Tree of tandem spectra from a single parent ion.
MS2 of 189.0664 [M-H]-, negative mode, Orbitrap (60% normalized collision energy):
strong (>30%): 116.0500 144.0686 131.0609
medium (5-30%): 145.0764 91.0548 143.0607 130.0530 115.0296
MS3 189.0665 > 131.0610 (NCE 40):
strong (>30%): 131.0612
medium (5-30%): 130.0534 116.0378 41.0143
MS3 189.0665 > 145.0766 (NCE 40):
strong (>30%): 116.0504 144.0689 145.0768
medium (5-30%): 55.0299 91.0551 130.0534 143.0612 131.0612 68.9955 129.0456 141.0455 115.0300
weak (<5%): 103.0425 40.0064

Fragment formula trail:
C10H9N2O2- -(C2H2O2)-> C8H7N2-
C10H9N2O2- -(CO2)-> C9H9N2-
Question: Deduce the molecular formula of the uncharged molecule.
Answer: C10H10N2O2
Question: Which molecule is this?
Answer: 2-(5-methyl-1H-1,3-benzodiazol-1-yl)acetic acid
Question: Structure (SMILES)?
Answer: c1c(C)ccc2c1ncn2CC(=O)O
